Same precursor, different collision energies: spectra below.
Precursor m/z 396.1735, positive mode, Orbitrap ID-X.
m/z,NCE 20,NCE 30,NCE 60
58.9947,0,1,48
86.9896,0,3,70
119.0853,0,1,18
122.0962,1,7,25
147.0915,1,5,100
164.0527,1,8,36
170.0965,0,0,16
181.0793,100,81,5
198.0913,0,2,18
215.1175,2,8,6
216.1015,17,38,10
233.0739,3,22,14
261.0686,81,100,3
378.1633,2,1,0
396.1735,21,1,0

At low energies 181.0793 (C9H13N2S+) dominates the spectrum; 147.0915 (C9H11N2+) does so at high energies.
Which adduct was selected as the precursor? [M+H]+. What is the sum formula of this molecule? C22H25N3O2S. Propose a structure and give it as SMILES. Cc1cc(C)c(NC(=O)CC2SC(Nc3ccc(C)c(C)c3)=NC2=O)c(C)c1.
